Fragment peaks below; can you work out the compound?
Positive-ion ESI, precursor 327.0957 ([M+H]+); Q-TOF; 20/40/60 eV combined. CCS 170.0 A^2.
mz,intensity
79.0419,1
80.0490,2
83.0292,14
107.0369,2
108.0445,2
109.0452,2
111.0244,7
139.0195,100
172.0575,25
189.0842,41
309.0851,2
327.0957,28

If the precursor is [M+H]+, then M = 327.0957 - 1.0073 = 326.0884 Da.
formula_candidates=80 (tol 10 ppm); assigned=C15H13F3N2O3; error=+1.8 ppm; rdbe=9
Sub-formulas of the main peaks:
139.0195 C7H4FO2+, loss of C8H10F2N2O
111.0244 C6H4FO+, loss of C9H10F2N2O2
83.0292 C5H4F+, loss of C10H10F2N2O3
Result: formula C15H13F3N2O3, SMILES O=C(NCc1cccc(OCC(F)F)n1)c1ccc(O)cc1F
